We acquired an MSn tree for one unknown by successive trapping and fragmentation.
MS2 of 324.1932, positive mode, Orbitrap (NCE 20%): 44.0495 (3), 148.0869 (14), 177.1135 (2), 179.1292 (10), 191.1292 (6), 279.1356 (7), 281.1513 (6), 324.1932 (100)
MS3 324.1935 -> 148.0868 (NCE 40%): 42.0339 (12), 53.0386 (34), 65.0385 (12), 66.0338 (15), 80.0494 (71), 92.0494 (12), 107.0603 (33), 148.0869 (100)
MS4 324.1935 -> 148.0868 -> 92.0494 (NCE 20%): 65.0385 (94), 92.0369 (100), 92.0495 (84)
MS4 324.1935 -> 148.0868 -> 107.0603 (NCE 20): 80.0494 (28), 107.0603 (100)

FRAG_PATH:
C17H22N7+ -(C9H12N4)-> C8H10N3+ -(C2H4N2)-> C6H6N+
C17H22N7+ -(C9H12N4)-> C8H10N3+ -(C2H3N)-> C6H7N2+
1. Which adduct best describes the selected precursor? [M+H]+
2. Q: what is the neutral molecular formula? C17H21N7
3. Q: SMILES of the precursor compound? Cc1nc(C2CN(C)CC23CN(c2ccc(C#N)c(C)n2)C3)n[nH]1
4. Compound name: 2-methyl-6-[6-methyl-8-(5-methyl-4H-1,2,4-triazol-3-yl)-2,6-diazaspiro[3.4]octan-2-yl]pyridine-3-carbonitrile
